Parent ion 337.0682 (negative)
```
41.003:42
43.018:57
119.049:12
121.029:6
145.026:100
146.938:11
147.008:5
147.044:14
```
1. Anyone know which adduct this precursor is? [M-H]-
2. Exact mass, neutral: 338.0766
3. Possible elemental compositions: C15H15F5OS (-2.7 ppm), C17H13F3O4 (-3.3 ppm), C12H19O9P (-3.5 ppm); 53 CHNOPSFCl formulas within 5 ppm
4. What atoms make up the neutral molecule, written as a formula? C17H13F3O4
5. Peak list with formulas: 147.044 C9H7O2-, 145.026 C7H4F3-, 119.049 C8H7O-, 43.018 C2H3O-, 41.003 C2HO-
6. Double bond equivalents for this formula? 10
7. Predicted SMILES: C(=O)(O)c1ccccc1C(=O)OC(C)c1ccccc1C(F)(F)F
8. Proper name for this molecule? 2-((1-(2-(trifluoromethyl)phenyl)ethoxy)carbonyl)benzoic acid
9. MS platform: Orbitrap ID-X
10. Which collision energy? NCE 30
